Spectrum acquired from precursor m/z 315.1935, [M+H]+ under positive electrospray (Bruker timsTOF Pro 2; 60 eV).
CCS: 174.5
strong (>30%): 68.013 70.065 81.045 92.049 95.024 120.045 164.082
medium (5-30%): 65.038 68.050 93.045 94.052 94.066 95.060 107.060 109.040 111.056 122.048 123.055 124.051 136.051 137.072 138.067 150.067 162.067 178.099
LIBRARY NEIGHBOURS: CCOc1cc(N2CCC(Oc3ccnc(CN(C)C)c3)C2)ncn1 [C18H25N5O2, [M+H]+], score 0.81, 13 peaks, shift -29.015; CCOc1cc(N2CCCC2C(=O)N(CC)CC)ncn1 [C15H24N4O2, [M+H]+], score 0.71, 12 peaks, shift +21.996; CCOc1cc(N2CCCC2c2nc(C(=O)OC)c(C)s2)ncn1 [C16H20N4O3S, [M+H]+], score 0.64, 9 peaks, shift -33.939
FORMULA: C16H22N6O
FRAGMENTS: 164.082 C8H10N3O+, 136.051 C6H6N3O+, 123.055 C6H7N2O+, 95.024 C4H3N2O+, 92.049 C6H6N+, 81.045 C4H5N2+, 70.065 C4H8N+, 68.050 C4H6N+
DIAGNOSTIC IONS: 70.065 = pyrrolinium (proline/pyrrolidine immonium)
NAME: 1-(6-ethoxypyrimidin-4-yl)-N-methyl-N-[(pyrimidin-2-yl)methyl]pyrrolidin-3-amine
SMILES: CCOc1cc(N2CCC(N(C)Cc3ncccn3)C2)ncn1
